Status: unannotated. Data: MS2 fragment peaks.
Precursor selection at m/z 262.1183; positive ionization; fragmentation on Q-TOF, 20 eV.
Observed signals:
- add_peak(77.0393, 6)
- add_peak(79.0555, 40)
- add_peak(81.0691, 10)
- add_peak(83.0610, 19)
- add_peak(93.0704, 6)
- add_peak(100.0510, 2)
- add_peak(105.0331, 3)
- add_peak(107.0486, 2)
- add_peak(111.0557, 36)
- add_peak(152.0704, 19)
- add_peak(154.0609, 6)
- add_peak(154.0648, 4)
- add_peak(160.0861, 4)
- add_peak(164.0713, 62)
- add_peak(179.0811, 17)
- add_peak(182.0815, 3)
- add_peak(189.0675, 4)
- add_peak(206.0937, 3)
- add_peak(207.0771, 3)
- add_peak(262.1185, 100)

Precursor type [M+H]+; M(neutral) = 262.1183 - 1.0073 = 261.1110 Da.
Candidates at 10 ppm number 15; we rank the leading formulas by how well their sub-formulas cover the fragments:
C13H15N3O3 -1.2 ppm, 100%
C7H16N7O2P +2.7 ppm, 100%
C9H11N9O +9.1 ppm, 96%
Parsimony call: C13H15N3O3 (-1.2 ppm, RDBE 8) beats C7H16N7O2P, which covers the fragments equally but needs more heteroatom kinds.
Annotated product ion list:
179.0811 C9H11N2O2+, loss of C4H5NO
164.0713 C9H10NO2+, loss of C4H6N2O
152.0704 C8H10NO2+, loss of C5H6N2O
111.0557 C5H7N2O+, loss of C8H9NO2
93.0704 C7H9+, loss of C6H7N3O3
83.0610 C4H7N2+, loss of C9H9NO3
81.0691 C6H9+, loss of C7H7N3O3
79.0555 C6H7+, loss of C7H9N3O3
77.0393 C6H5+, loss of C7H11N3O3
Which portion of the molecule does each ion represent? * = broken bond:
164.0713 *CN1C(=O)C2CC=CCC2C1=O
152.0704 *N1C(=O)C2CC=CCC2C1=O
111.0557 *Cc1noc(CC)n1
81.0691 *C1CC=CCC1*
Correct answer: CCc1nc(CN2C(=O)C3CC=CCC3C2=O)no1 with formula C13H15N3O3
